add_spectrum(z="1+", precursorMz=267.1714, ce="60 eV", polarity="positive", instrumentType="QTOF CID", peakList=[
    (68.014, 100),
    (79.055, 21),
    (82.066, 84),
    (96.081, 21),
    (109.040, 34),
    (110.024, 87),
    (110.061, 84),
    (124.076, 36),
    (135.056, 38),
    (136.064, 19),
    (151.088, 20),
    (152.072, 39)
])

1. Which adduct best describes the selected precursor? [M+H]+
2. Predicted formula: C14H22N2O3
3. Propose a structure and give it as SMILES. c1(C(C)C)nc(C(=O)NC2COCC2(C)C)c(C)o1
